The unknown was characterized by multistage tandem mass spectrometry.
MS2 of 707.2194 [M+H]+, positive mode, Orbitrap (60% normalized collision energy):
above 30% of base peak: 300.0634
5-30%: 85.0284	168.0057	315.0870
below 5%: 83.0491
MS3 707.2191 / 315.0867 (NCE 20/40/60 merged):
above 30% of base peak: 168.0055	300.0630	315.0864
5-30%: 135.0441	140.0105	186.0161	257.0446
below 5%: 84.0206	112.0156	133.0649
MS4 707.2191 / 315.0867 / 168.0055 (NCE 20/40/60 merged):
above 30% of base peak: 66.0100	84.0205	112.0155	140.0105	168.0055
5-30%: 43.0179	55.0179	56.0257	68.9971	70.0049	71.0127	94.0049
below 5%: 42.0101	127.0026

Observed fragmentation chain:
C33H39O17+, minus C16H24O11 gives C17H15O6+, minus C10H11O gives C7H4O5+
1. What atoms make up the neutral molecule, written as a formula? C33H38O17
2. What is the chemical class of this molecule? Flavonoids / Flavonoid glycosides
3. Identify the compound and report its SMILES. COc1ccc(-c2cc(=O)c3c(O)c(OC)c(OC4OC(COC5OC(C)C(O)C(OC(C)=O)C5OC(C)=O)C(O)C(O)C4O)cc3o2)cc1
4. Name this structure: Isolinariinn C
